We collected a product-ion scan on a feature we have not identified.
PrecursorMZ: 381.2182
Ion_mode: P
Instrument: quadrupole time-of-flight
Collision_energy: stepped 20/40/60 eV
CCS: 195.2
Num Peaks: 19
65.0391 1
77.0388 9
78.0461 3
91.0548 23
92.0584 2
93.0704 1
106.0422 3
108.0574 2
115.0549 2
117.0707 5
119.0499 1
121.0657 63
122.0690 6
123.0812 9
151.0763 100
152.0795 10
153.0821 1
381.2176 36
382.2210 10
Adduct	[M+H]+
Formula	C23H28N2O3
Groups	amide, methoxy, tertiary amine, benzene ring, piperazine
Smiles	COc1ccc(OC)c(CN2CCN(C(=O)C3(c4ccccc4)CC3)CC2)c1
